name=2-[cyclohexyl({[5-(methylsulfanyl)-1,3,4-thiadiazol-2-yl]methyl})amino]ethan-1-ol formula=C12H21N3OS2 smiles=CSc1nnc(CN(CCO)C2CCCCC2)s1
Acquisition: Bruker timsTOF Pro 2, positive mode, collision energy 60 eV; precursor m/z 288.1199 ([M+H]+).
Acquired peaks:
high: m/z 74.0612 [C3H8NO+], 83.0864 [C6H11+]
mid: m/z 90.9673, 105.9795, 132.9890 [C3H5N2S2+], 156.1392 [C9H18NO+]
low: m/z 74.0074, 114.0921 [C6H12NO+]
